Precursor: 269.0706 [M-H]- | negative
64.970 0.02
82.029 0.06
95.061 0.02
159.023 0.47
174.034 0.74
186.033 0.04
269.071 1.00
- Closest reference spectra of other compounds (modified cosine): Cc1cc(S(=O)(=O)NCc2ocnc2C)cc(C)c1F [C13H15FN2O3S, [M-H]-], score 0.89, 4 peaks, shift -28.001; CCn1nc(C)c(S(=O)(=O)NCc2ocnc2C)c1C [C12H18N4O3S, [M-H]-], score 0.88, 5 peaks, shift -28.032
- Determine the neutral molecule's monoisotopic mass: 270.0787
- Which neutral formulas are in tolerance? C11H7FN8 (+0.4 ppm), C12H15ClN2O3 (+2.8 ppm), C10H14N4O3S (-2.9 ppm), C10H17ClF2N2S (+3.6 ppm); 15 CHNOPSFCl formulas within 5 ppm
- What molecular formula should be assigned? C10H14N4O3S
- Structure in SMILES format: Cc1nn(C)cc1S(=O)(=O)NCc1ocnc1C
- Which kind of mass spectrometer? Orbitrap ID-X
- CE: NCE 20
